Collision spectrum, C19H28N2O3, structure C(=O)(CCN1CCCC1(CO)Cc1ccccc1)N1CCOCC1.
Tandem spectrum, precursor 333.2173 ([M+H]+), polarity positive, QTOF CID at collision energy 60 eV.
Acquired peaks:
ABUNDANT, 30-100% at m/z 91.0550 [C7H7+].
LESS ABUNDANT, 5-30% at m/z 70.0660 [C4H8N+],115.0549 [C9H7+],117.0705 [C9H9+],128.0624 [C10H8+],129.0703 [C10H9+],141.0707 [C11H9+],186.1284 [C13H16N+].
CCS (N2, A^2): 182.9
